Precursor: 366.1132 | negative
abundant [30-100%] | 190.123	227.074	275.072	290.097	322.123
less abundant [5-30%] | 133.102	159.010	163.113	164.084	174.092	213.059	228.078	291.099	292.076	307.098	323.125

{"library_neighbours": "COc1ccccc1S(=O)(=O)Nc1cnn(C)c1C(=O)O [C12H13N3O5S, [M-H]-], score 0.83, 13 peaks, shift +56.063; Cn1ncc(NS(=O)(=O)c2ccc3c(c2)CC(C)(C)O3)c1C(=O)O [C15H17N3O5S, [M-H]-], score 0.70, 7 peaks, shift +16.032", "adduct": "[M-H]-", "candidate_formulas": "C16H21N3O5S (+0.8 ppm), C13H25ClF3NO3S (+2.5 ppm), C16H21F4NO2S (-6.6 ppm), C19H17N3O5 (+10.0 ppm); 102 CHNOPSFCl formulas within 10 ppm", "formula": "C16H21N3O5S", "fragments": "322.123 C15H20N3O3S-, 292.076 C13H14N3O3S-, 290.097 C14H16N3O2S-, 227.074 C11H15O3S-, 213.059 C10H13O3S-, 163.113 C11H15O-, 133.102 C10H13-", "name": "4-(5-tert-butyl-2-methoxybenzenesulfonamido)-1-methyl-1H-pyrazole-5-carboxylic acid", "smiles": "COc1ccc(C(C)(C)C)cc1S(=O)(=O)Nc1cnn(C)c1C(=O)O", "instrument": "Bruker timsTOF Pro 2", "collision_energy": "40 eV", "ccs": "191.3"}
